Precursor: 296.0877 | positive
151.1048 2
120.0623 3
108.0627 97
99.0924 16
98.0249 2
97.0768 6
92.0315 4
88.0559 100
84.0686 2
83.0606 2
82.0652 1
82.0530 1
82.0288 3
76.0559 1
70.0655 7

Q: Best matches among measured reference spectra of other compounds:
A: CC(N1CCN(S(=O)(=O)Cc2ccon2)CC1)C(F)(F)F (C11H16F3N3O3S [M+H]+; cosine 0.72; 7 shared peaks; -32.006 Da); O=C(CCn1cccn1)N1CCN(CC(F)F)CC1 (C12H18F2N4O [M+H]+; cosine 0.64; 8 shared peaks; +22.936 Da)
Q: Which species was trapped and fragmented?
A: [M+H]+
Q: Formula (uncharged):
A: C10H15F2N3O3S
Q: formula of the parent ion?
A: C10H16F2N3O3S+
Q: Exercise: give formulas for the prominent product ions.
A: 108.0627 C4H8F2N+; 99.0924 C5H11N2+; 97.0768 C5H9N2+; 88.0559 C4H7FN+; 70.0655 C4H8N+
Q: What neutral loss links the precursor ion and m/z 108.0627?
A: C6H8N2O3S
Q: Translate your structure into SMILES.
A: O=S(=O)(Cc1ccon1)N1CCN(CC(F)F)CC1
Q: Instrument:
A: Bruker timsTOF Pro 2
Q: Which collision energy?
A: 60 eV
Q: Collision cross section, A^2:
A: 154.6
